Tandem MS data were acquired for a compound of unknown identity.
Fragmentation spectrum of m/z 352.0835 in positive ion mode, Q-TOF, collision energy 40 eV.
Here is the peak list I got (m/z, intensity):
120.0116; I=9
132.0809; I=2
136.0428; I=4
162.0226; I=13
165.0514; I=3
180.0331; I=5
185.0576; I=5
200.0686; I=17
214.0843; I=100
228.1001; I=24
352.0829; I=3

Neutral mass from [M+H]+: 352.0835 - 1.0073 = 351.0762 Da.
Mass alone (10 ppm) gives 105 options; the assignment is C14H16F3NO4S, error +2.9 ppm, RDBE 6.
Which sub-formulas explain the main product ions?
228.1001 C12H13F3N+, loss of C2H4O4S
214.0843 C11H11F3N+, loss of C3H6O4S
200.0686 C10H9F3N+, loss of C4H8O4S
180.0331 C5H10NO4S+, loss of C9H7F3
120.0116 C3H6NO2S+, loss of C11H11F3O2
Fragments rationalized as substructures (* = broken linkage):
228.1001 *CCN1CCc2ccc(C(F)(F)F)cc2C1
214.0843 *CN1CCc2ccc(C(F)(F)F)cc2C1
200.0686 *N1CCc2ccc(C(F)(F)F)cc2C1
The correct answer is 2-{2-[7-(trifluoromethyl)-1,2,3,4-tetrahydroisoquinolin-2-yl]ethanesulfonyl}acetic acid, C14H16F3NO4S, SMILES O=C(O)CS(=O)(=O)CCN1CCc2ccc(C(F)(F)F)cc2C1.
